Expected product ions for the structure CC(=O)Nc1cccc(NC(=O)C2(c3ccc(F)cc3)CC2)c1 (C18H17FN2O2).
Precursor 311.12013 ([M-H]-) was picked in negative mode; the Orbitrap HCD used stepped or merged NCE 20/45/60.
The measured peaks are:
n	m/z	Height	ion
1	107.06074	0.12	C6H7N2-
2	133.04003	0.30	C7H5N2O-
3	135.06086	0.06	C9H8F-
4	149.07095	0.09	C8H9N2O-
5	175.05039	0.62	C9H7N2O2-
6	311.12011	1.00
